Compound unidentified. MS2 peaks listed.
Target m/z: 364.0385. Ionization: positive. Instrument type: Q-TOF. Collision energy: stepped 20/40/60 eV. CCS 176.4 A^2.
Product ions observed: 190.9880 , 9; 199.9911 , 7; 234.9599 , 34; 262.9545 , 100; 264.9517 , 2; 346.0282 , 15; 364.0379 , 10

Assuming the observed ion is [M+H]+, M is 364.0385 - 1.0073 = 363.0312 Da.
A 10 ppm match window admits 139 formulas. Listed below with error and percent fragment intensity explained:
C10H10F5N3O4S 0.0 ppm, 99%
C15H13ClF3NO2S +1.3 ppm, 99%
C14H13F3NO3PS +1.8 ppm, 100%
C11H9N9O2S2 -2.3 ppm, 99%
C15H13ClF3NO2S and C14H13F3NO3PS explain the fragments about equally well. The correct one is C15H13ClF3NO2S (+1.3 ppm, RDBE 8).
Identify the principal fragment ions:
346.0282 C15H12ClF3NOS+, loss of water (H2O)
262.9545 C10H3ClF3OS+, loss of C5H11NO
234.9599 C9H3ClF3S+, loss of C6H11NO2
Bond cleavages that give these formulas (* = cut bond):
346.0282 *C1(C)CCN(C(=O)c2sc3cc(C(F)(F)F)ccc3c2Cl)C1
262.9545 *C(=O)c1sc2cc(C(F)(F)F)ccc2c1Cl
234.9599 *c1sc2cc(C(F)(F)F)ccc2c1Cl
Candidate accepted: CC1(O)CCN(C(=O)c2sc3cc(C(F)(F)F)ccc3c2Cl)C1, C15H13ClF3NO2S.
